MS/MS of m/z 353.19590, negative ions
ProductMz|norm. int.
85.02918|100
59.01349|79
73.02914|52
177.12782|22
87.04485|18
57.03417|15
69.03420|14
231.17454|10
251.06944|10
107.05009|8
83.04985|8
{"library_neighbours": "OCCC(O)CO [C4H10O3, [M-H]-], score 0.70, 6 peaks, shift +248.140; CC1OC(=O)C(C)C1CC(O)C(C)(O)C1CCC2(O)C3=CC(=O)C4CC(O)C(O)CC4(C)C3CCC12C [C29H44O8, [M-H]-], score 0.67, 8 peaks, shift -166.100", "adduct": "[M-H]-", "formula": "C19H30O6", "fragments": "177.12782 C12H17O-, 87.04485 C4H7O2-, 85.02918 C4H5O2-, 73.02914 C3H5O2-, 59.01349 C2H3O2-", "diagnostic_ions": "59.01349 = acetate or sugar cross-ring ion", "class": "Carboxylic acids and derivatives / Dicarboxylic acids and derivatives", "smiles": "CC(=O)OC1C(O)C(C)(O)C(C=CC(=O)O)C2(C)CCCC(C)(C)C12", "instrument": "Orbitrap ID-X", "collision_energy": "NCE 60%"}
